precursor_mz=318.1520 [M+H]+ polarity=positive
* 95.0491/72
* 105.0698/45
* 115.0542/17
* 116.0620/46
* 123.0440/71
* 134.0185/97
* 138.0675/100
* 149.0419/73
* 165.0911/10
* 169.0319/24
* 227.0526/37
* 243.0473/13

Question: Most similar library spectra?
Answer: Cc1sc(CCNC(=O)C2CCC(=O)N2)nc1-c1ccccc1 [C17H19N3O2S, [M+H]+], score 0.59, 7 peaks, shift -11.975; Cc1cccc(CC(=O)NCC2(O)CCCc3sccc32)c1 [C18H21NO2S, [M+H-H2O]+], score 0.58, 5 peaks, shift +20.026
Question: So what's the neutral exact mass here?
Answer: 317.1449
Question: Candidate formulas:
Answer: C10H19N7O5 (-0.1 ppm), C18H23NO2S (-0.7 ppm), C13H24ClN5S (+2.0 ppm), C13H23F4NOS (+3.4 ppm), C11H20FN7OS (+4.1 ppm); 17 CHNOPSFCl formulas within 5 ppm
Question: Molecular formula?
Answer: C18H23NO2S
Question: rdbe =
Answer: 8
Question: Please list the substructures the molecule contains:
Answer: methoxy, secondary amine, benzene ring
Question: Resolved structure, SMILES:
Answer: CNC(C)Cc1ccccc1Sc1ccc(OC)c(OC)c1
Question: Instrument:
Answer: Orbitrap ID-X
Question: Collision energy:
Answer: 60% (normalized)
